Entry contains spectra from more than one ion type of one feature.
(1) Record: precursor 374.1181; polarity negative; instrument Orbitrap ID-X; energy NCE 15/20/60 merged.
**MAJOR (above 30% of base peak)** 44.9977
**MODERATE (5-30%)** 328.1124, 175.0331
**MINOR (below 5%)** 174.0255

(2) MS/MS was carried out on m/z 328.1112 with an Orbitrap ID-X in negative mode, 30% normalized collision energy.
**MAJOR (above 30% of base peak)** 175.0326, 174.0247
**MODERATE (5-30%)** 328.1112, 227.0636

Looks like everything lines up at 329.1199 from 374.1181 as [M+HCOO]-; 329.1185 from 328.1112 as [M-H]- neutral.
Assigned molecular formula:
C17H19N3O2S
Formula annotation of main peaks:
from the [M+HCOO]- precursor, 328.1124 C17H18N3O2S-
Report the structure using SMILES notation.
COCCNC(=O)CCc1csc2nc(-c3ccccc3)cn12
